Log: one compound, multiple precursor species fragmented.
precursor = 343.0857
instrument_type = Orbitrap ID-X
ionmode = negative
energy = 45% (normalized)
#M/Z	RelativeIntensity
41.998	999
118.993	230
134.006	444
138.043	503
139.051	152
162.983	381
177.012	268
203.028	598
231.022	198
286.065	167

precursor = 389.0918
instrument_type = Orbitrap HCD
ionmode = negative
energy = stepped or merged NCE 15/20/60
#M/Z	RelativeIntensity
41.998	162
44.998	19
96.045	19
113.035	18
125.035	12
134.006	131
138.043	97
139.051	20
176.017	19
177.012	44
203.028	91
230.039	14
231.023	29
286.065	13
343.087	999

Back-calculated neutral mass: 344.0930 from 343.0857 as [M-H]-; 344.0936 from 389.0918 as [M+HCOO]-.
FORMULA: C16H16N4O3S
FRAGMENTS: from the [M+HCOO]- precursor, 343.087 C16H15N4O3S-; 203.028 C10H7N2OS-; 138.043 C6H6N2O2-; 134.006 C7H4NS-; 41.998 CNO-
SMILES: CN1C(=O)NC2(CCN(C(=O)c3ccc4ncsc4c3)CC2)C1=O
